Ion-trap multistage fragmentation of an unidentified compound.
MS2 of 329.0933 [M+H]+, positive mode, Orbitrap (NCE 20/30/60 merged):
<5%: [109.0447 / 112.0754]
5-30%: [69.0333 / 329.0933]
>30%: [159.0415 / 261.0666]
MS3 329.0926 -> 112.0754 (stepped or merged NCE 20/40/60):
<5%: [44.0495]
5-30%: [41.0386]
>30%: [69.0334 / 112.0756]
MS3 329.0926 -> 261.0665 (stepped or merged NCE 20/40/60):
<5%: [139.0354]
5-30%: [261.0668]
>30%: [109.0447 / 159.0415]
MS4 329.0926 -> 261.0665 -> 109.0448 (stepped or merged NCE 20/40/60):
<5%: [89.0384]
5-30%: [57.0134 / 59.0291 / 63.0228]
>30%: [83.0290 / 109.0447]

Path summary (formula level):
C15H16F3N2OS+ -(C9H6F3NS)-> C6H10NO+
C15H16F3N2OS+ -(C4H4O)-> C11H12F3N2S+ -(C4H6F2N2S)-> C7H6F+
Question: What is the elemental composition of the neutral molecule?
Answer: C15H15F3N2OS
Question: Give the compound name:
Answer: GNF-Pf-2365
Question: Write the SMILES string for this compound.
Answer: O=C(C1CC1)N1CCN=C1SCc1ccc(C(F)(F)F)cc1
